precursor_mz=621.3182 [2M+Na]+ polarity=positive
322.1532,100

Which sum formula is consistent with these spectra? C17H21N3O2. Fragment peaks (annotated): 322.1532 C17H21N3NaO2+. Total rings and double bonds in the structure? 9. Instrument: Bruker timsTOF Pro 2. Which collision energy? 20 eV. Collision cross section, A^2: 245.7.
